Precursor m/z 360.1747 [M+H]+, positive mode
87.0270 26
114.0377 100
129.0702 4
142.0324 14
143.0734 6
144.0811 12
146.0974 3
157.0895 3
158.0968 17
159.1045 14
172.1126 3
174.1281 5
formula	C19H25N3O2S
rdbe	9
smiles	c1ccc(C2CCCN2C(=O)Cn2c(C)c(C)sc2=O)cc1N(C)C
name	3-(2-{2-[3-(dimethylamino)phenyl]pyrrolidin-1-yl}-2-oxoethyl)-4,5-dimethyl-2,3-dihydro-1,3-thiazol-2-one
instrument	Bruker timsTOF Pro 2
collision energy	60 eV
ccs	181.0
